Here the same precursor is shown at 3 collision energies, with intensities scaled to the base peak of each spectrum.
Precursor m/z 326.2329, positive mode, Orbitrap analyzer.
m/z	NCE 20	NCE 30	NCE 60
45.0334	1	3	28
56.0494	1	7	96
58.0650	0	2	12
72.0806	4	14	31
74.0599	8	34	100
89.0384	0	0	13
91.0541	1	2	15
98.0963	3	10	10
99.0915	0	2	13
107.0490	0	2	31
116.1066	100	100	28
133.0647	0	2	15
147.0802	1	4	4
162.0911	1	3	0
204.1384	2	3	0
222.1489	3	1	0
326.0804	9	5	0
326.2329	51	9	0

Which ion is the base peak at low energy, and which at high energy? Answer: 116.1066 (C6H14NO+) and 74.0599 (C3H8NO+), respectively.
ADDUCT	[M+H]+
FRAGMENTS	133.0647 C9H9O+; 116.1066 C6H14NO+; 107.0490 C7H7O+; 98.0963 C6H12N+; 91.0541 C7H7+; 89.0384 C7H5+; 74.0599 C3H8NO+; 72.0806 C4H10N+
FORMULA	C18H31NO4
SMILES	CC(C)NCC(O)COc1ccc(COCCOC(C)C)cc1
NAME	Bisoprolol
